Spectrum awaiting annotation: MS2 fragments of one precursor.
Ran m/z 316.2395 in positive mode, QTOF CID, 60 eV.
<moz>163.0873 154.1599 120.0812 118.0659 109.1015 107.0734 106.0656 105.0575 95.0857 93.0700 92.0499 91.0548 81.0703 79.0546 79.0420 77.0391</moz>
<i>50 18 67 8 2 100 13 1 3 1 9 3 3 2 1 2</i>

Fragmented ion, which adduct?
[M+H]+
Exact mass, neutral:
315.2311
Elemental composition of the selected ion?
C19H30N3O+
Assign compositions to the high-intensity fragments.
163.0873 C9H11N2O+; 154.1599 C10H20N+; 120.0812 C8H10N+; 118.0659 C8H8N+; 107.0734 C7H9N+; 106.0656 C7H8N+; 92.0499 C6H6N+; 81.0703 C6H9+
Any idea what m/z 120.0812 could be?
C8H10N+
What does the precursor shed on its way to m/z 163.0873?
C10H19N
Molecular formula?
C19H29N3O
Unsaturation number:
7
Which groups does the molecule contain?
urea, pyridine, piperidine
Q: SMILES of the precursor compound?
Cc1ccncc1CCNC(=O)N1CCC2(CCCCC2)CC1
Can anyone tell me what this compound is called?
N-[2-(4-methylpyridin-3-yl)ethyl]-3-azaspiro[5.5]undecane-3-carboxamide
